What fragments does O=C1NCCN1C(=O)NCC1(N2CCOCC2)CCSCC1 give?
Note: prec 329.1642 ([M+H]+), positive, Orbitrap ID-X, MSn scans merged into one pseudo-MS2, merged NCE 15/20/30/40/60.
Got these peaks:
- S (over 30%): 79.054 88.075 [C4H10NO+] 113.042 [C6H9S+] 329.164 [C14H25N4O3S+]
- M (5 to 30%): 85.011 [C4H5S+] 242.096 [C10H16N3O2S+]
- W (up to 5%): 70.029 [C3H4NO+] 70.065 [C4H8N+]
